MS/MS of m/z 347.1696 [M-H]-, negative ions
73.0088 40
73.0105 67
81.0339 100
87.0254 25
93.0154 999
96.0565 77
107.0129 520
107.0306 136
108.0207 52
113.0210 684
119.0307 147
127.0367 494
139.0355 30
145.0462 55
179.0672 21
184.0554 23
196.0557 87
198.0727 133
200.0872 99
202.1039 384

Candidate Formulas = C18H22F2N4O (+2.0 ppm), C16H28O8 (-4.4 ppm), C15H29ClN4OS (+5.2 ppm), C11H25N8O3P (-5.3 ppm), C12H25ClN8O2 (-5.8 ppm); 44 CHNOPSFCl formulas within 10 ppm
Formula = C18H22F2N4O
Smiles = Cn1nccc1NC(=O)N1CCC(CCc2ccc(F)cc2F)CC1
Name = 4-[2-(2,4-difluorophenyl)ethyl]-N-(1-methyl-1H-pyrazol-5-yl)piperidine-1-carboxamide
Instrument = Bruker timsTOF Pro 2
Collision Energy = 60 eV
Ccs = 188.1
